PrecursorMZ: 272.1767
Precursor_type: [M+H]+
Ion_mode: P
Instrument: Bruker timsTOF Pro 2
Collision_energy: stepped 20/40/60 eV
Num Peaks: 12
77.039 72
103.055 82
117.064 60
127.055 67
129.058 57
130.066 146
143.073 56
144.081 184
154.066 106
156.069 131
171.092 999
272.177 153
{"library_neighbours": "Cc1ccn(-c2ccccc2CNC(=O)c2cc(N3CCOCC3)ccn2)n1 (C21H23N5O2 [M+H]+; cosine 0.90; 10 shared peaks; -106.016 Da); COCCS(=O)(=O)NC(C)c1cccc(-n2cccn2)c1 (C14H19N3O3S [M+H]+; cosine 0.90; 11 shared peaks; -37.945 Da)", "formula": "C16H21N3O", "fragments": "171.092 C11H11N2+; 156.069 C10H8N2+; 154.066 C11H8N+; 144.081 C10H10N+; 130.066 C9H8N+; 127.055 C10H7+; 103.055 C8H7+; 77.039 C6H5+", "groups": "secondary amine; benzene ring; pyrazole", "smiles": "Cc1ccn(-c2ccccc2CNC2CCOC2C)n1", "name": "2-methyl-N-{[2-(3-methyl-1H-pyrazol-1-yl)phenyl]methyl}oxolan-3-amine"}
